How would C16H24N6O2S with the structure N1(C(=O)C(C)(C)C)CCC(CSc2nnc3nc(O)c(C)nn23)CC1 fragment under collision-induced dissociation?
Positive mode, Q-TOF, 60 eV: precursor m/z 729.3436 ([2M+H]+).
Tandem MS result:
98.097:100 182.154:52 184.029:9
